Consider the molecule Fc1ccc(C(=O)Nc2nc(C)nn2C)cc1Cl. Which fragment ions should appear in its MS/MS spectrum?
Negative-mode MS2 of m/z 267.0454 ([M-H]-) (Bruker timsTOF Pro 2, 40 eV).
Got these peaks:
128.9909/1.00 (C6H3ClF-) | 137.0455/0.43 (C5H5N4O-) | 267.0469/0.18 (C11H9ClFN4O-) | 107.0361/0.13 (C4H3N4-) | 124.0334/0.12 | 155.0064/0.12 | 123.0325/0.12 | 196.9919/0.08
